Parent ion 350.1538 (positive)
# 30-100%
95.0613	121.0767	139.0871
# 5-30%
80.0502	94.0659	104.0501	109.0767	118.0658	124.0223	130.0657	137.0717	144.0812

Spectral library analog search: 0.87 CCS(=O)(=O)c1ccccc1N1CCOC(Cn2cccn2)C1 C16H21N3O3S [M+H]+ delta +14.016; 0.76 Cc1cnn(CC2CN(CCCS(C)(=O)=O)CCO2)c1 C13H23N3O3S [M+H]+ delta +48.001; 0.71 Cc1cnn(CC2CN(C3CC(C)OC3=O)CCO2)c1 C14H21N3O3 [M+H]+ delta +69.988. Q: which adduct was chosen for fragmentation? [M+H]+. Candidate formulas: C17H23N3O3S (+1.5 ppm), C16H25ClFNO4 (+2.6 ppm), C10H20FN9O2S (+5.9 ppm); 61 CHNOPSFCl formulas within 10 ppm. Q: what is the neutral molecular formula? C17H23N3O3S. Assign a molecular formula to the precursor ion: C17H24N3O3S+. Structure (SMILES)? c1ccc(S(=O)(=O)CC)c(N2CCOC(Cn3cc(C)cn3)C2)c1. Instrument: Bruker timsTOF Pro 2. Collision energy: 60 eV. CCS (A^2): 176.3.
